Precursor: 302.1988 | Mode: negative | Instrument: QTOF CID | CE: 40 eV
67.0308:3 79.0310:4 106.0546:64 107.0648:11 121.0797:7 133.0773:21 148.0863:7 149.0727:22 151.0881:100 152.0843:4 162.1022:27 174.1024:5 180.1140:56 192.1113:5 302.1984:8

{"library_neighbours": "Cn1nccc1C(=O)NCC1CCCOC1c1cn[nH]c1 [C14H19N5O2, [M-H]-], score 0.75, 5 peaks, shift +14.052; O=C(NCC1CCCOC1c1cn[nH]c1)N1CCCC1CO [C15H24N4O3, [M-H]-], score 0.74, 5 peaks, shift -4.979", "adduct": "[M-H]-", "formula": "C16H25N5O", "fragments": "180.1140 C9H14N3O-; 151.0881 C8H11N2O-; 106.0546 C6H6N2-", "smiles": "CC(C)n1cncc1CNCC1CCCOC1c1cn[nH]c1", "name": "{[1-(propan-2-yl)-1H-imidazol-5-yl]methyl}({[(2R,3S)-2-(1H-pyrazol-4-yl)oxan-3-yl]methyl})amine"}
